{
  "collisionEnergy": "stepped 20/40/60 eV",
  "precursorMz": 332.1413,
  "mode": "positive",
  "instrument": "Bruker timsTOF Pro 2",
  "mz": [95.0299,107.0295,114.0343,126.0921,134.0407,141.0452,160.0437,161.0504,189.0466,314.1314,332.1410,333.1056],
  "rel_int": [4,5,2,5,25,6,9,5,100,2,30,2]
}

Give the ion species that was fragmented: [M+H]+
Major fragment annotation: 189.0466 C10H6FN2O+, 161.0504 C9H6FN2+, 160.0437 C9H5FN2+, 141.0452 C9H5N2+, 126.0921 C7H12NO+, 95.0299 C6H4F+
Top-ranked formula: C17H18FN3O3
Substructure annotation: carboxylic acid, amide, benzene ring, piperidine, pyrazole, aryl fluoride
Structure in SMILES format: CC1CC(C(=O)O)CCN1C(=O)c1ccn(-c2ccc(F)cc2)n1
